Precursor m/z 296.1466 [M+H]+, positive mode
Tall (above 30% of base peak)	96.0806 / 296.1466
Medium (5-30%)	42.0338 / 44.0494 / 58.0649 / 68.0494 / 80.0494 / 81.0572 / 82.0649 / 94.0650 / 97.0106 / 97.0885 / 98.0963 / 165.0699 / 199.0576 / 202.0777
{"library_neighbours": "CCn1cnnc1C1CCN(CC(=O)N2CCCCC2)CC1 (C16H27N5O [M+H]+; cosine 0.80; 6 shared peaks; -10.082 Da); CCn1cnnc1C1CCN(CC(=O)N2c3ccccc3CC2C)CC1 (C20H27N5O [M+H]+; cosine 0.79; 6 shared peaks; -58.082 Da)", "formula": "C19H21NS", "precursor_ion": "C19H22NS+", "fragments": "96.0806 C6H10N+, 94.0650 C6H8N+, 81.0572 C5H7N+", "groups": "tertiary amine; benzene ring; thiophene", "smiles": "CN1CCC(=C2c3ccccc3CCc3sccc32)CC1", "name": "Pizotifen", "instrument": "Orbitrap ID-X, MSn scans merged into one pseudo-MS2", "collision_energy": "NCE 20/40/45/60 merged"}
